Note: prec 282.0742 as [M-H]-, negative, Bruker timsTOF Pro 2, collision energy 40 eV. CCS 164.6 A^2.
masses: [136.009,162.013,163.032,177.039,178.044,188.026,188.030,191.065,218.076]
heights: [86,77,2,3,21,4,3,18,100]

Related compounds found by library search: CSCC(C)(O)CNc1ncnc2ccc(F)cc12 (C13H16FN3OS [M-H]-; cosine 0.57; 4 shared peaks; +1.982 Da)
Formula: C12H17N3OS2
What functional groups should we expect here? thiophene; pyrimidine
Identify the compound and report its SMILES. Cc1nc(NCC(C)S(C)=O)c2c(C)csc2n1
Compound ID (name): N-(2-methanesulfinylpropyl)-2,5-dimethylthieno[2,3-d]pyrimidin-4-amine
